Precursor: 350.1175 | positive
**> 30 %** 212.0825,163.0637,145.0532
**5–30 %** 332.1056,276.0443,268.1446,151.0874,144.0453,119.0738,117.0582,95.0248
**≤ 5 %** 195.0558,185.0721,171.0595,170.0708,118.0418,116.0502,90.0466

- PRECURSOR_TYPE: [M+H]+
- What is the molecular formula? C16H19N3O4S
- Which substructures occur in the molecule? carboxylic acid, aniline nitrogen, sulfonamide, benzene ring, imidazole
- SMILES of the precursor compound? CC(C)Cn1cnc(S(=O)(=O)N2CCc3cccc(C(=O)O)c32)c1
- Which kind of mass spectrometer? Bruker timsTOF Pro 2
- Energy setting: 40 eV
- Collision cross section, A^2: 178.3
